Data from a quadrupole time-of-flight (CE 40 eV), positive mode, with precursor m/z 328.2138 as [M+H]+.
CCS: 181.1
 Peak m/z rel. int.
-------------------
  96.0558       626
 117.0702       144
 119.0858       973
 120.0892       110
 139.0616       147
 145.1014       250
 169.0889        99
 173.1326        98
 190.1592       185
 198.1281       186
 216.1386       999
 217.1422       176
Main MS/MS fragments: 216.1386 C14H18NO+, 119.0858 C9H11+, 96.0558 C4H6N3+
Q: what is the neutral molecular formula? C18H25N5O
Structural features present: urea, benzene ring, piperidine
SMILES: CCc1ccc(C2CCCN(C(=O)NCc3ncn(C)n3)C2)cc1
What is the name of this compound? 3-(4-ethylphenyl)-N-[(1-methyl-1H-1,2,4-triazol-3-yl)methyl]piperidine-1-carboxamide
